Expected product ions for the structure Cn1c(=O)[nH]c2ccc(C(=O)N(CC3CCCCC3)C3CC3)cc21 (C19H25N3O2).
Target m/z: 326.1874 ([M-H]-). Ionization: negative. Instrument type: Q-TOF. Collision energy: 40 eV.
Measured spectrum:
High (over 30%):
146.048 147.055 202.061 283.132 298.158 326.187
Mid (5 to 30%):
157.041 174.042 186.067 187.089 214.062
Low (up to 5%):
172.063 311.162
CCS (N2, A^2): 190.2
